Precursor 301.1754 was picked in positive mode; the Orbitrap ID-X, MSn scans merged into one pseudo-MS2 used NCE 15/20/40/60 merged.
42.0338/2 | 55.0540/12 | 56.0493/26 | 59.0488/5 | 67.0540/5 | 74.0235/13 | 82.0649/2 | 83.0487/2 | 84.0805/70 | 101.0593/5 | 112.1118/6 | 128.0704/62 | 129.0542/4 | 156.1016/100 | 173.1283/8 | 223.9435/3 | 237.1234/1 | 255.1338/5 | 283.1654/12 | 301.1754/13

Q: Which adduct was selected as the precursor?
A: [M+H]+
Q: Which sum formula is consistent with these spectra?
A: C14H24N2O5
Q: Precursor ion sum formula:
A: C14H25N2O5+
Q: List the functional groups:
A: carboxylic acid; amide; carbamate; piperidine
Q: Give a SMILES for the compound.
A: C(C(=O)O)C(C)CC(=O)NC1CCN(C(=O)OCC)CC1
